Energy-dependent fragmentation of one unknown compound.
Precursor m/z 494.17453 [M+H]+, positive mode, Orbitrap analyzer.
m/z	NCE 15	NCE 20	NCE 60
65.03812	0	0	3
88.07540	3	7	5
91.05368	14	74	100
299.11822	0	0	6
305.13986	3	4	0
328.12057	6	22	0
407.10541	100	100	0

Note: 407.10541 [C22H19N2O4S+] is the top peak at low CE, replaced by 91.05368 [C7H7+] once the energy is high.
1. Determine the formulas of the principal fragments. 407.10541 C22H19N2O4S+, 91.05368 C7H7+
2. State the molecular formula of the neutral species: C26H27N3O5S
3. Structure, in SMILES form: CS(=O)(=O)N(Cc1ccccc1)c1ccccc1C(=O)Nc1ccccc1C(=O)N1CCOCC1
